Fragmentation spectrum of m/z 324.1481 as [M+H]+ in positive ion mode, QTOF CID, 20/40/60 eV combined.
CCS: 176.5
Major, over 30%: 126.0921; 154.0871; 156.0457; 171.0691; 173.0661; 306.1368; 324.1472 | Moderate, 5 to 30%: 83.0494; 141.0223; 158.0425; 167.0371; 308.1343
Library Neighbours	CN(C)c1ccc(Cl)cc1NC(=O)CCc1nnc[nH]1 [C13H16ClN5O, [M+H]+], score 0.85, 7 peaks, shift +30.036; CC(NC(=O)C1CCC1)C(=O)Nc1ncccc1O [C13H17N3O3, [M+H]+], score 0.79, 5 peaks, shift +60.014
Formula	C16H22ClN3O2
Fragments	306.1368 C16H21ClN3O+, 171.0691 C8H12ClN2+, 167.0371 C8H8ClN2+, 154.0871 C8H12NO2+, 126.0921 C7H12NO+, 83.0494 C5H7O+
Groups	amide; aniline nitrogen; benzene ring; aryl chloride
Smiles	CC(NC(=O)C1CCC1)C(=O)Nc1cc(Cl)ccc1N(C)C
